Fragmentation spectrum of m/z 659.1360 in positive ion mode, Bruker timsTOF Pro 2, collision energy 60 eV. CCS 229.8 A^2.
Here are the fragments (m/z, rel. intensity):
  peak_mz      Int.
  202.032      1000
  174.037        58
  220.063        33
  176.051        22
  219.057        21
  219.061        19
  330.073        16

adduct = [2M+H]+
neutral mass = 329.0657
formula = C16H15N3OS2
rdbe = 11
smiles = Cc1nc(-c2cccc(C(=O)NC(C)c3nccs3)c2)cs1
